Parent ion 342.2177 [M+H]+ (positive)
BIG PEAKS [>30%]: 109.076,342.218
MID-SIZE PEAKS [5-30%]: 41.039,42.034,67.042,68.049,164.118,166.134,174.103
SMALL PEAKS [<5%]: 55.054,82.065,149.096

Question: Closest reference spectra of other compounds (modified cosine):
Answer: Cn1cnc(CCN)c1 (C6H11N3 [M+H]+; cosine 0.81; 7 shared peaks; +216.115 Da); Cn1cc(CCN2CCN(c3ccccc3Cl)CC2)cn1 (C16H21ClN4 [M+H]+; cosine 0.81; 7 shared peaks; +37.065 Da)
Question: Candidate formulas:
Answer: C20H27N3O2 (+0.3 ppm), C14H33Cl2N5 (-2.6 ppm), C17H28FN3O3 (-3.1 ppm), C15H27F4N3O (+4.1 ppm), C13H24FN9O (+4.8 ppm); 14 CHNOPSFCl formulas within 5 ppm
Question: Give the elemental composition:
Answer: C20H27N3O2
Question: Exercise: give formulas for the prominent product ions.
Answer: 164.118 C9H14N3+; 109.076 C6H9N2+; 68.049 C4H6N+
Question: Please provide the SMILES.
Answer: CC(C)c1ccc(OCC(=O)N2CCC(c3cncn3C)CC2)cc1
Question: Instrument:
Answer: Orbitrap ID-X, MSn scans merged into one pseudo-MS2
Question: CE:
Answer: stepped or merged NCE 20/40/45/60
